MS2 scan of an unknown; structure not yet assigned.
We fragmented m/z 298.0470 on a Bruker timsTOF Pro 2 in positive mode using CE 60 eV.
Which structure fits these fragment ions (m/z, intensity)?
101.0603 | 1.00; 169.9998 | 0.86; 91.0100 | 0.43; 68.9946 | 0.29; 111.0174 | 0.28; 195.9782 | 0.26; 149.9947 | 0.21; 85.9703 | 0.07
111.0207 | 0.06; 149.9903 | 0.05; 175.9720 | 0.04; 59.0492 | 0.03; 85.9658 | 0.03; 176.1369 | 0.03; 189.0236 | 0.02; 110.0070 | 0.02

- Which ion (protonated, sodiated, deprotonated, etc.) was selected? [M+H]+
- Precursor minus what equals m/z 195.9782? C5H10O2
- What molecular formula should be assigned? C9H10F3N3O3S
- What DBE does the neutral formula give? 5
- What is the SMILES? COC(=O)CCCC(=O)Nc1nnc(C(F)(F)F)s1
